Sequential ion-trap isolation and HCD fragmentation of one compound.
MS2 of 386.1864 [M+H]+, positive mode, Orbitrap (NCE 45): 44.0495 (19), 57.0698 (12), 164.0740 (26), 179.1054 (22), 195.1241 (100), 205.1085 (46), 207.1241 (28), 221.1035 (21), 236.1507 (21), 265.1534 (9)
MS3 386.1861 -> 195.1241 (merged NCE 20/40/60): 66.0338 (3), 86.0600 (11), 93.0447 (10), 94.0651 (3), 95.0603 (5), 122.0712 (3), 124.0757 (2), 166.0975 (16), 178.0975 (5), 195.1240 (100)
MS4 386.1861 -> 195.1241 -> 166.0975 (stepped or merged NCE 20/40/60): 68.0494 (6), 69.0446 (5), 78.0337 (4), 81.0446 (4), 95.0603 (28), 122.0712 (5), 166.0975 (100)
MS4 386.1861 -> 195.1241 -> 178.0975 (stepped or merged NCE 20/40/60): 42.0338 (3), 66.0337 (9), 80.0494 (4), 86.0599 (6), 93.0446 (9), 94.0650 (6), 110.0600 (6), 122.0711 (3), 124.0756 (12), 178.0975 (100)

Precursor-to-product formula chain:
C16H28N5O4S+ -(C7H13NO3S)-> C9H15N4O+ -(CH3N)-> C8H12N3O+
C16H28N5O4S+ -(C7H13NO3S)-> C9H15N4O+ -(H3N)-> C9H12N3O+
Composition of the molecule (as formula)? C16H27N5O4S. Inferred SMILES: CCCCS(=O)(=O)N(C)CC(=O)NCc1nccc(N2CCOCC2)n1.
